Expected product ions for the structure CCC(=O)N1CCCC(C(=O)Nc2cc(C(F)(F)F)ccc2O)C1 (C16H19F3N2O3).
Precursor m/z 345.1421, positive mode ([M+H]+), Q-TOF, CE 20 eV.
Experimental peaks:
84.081 8
112.076 28
140.107 24
168.103 100
289.116 3
325.136 2
327.132 6
345.142 25
